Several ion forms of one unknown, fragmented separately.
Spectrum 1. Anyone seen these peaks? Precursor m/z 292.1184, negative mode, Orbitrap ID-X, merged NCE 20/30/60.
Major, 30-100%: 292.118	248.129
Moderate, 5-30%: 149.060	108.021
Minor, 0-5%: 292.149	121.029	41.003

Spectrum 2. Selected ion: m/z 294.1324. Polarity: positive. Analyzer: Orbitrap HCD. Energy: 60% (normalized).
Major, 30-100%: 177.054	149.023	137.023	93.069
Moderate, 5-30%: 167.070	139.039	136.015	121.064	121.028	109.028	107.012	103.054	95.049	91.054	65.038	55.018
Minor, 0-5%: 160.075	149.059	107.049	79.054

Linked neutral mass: 293.1257 from 292.1184 as [M-H]-; 293.1251 from 294.1324 as [M+H]+
FORMULA	C15H19NO5
FRAGMENTS	from the [M+H]+ precursor, 177.054 C10H9O3+; 149.023 C8H5O3+; 137.023 C7H5O3+; 107.012 C6H3O2+; 93.069 C7H9+
SMILES	CC(C)C(NC(=O)c1ccc2c(c1)OCCCO2)C(=O)O
